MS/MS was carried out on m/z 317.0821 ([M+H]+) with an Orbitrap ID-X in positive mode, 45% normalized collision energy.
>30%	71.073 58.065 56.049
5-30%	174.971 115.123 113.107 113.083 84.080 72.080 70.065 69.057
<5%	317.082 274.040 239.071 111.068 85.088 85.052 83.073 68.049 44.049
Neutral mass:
316.0745
Calculated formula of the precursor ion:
C14H19Cl2N2O2+
Q: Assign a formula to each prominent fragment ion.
113.083 C6H11NO+, 72.080 C4H10N+, 71.073 C4H9N+, 58.065 C3H8N+, 56.049 C3H6N+
Any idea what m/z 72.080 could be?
C4H10N+
Which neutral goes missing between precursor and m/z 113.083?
C8H8Cl2NO
Predicted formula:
C14H18Cl2N2O2
Degrees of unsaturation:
6
Does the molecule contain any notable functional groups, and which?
amide, tertiary amine, benzene ring, piperazine, aryl chloride
Molecular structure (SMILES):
CCN1CCN(C(=O)COc2ccc(Cl)cc2Cl)CC1
Identity:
2-(2,4-dichlorophenoxy)-1-(4-ethylpiperazin-1-yl)ethanone
